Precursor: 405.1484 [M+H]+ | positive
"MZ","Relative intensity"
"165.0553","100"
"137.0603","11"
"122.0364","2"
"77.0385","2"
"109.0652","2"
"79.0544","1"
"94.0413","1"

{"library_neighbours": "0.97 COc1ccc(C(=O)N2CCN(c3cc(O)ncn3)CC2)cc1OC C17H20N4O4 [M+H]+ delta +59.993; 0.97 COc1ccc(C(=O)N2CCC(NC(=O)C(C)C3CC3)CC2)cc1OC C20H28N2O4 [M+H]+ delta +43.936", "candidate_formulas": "C20H24N2O5S (+1.3 ppm), C18H21FN6O2S (-4.8 ppm), C22H22F2O5 (-6.0 ppm); 159 CHNOPSFCl formulas within 10 ppm", "formula": "C20H24N2O5S", "fragments": "165.0553 C9H9O3+, 137.0603 C8H9O2+", "name": "1-(3,4-dimethoxybenzoyl)-4-(4-methylbenzenesulfonyl)piperazine", "smiles": "COc1ccc(C(=O)N2CCN(S(=O)(=O)c3ccc(C)cc3)CC2)cc1OC", "instrument": "Bruker timsTOF Pro 2", "collision_energy": "40 eV", "ccs": "198.8"}
